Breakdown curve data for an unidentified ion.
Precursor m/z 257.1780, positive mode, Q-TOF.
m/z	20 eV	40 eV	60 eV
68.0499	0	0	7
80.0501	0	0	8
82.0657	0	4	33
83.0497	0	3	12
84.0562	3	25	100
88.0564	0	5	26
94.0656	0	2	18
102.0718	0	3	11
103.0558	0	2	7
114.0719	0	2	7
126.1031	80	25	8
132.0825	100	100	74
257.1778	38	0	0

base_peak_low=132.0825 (C6H11FNO+); base_peak_high=84.0562 (C3H6N3+)
Adduct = [M+H]+
Fragments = 132.0825 C6H11FNO+; 126.1031 C6H12N3+; 102.0718 C5H9FN+; 94.0656 C6H8N+; 88.0564 C4H7FN+; 84.0562 C3H6N3+; 83.0497 C5H7O+; 82.0657 C5H8N+
Formula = C12H21FN4O
Smiles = C(O)C1CC(F)CN1Cc1nnc(C)n1CCC
